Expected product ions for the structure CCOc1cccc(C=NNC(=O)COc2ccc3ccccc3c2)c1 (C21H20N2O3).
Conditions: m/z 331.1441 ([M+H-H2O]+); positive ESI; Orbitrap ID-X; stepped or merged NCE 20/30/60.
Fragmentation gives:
INTENSE (> 30 %): 53.0384 122.0596 180.0805 208.0752 303.1490 331.1442
MODERATE (5–30 %): 123.0674 165.0697
